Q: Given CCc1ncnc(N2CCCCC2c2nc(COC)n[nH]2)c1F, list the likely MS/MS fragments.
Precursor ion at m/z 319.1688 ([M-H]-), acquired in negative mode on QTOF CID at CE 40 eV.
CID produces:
strong (>30%): 140.063 225.090
medium (5-30%): 125.040 147.068 178.099 199.075 228.126 239.105 299.163
weak (<5%): 120.057 198.079
Ion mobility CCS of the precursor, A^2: 179.0
